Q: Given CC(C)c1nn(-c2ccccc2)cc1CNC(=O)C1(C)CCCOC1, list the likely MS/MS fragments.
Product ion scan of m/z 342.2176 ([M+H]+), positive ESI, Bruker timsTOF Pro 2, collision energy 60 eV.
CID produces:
117.058:762 128.051:719 130.066:705 157.078:999 159.093:401 171.093:371 185.108:288 199.124:687
Collision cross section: 189.0
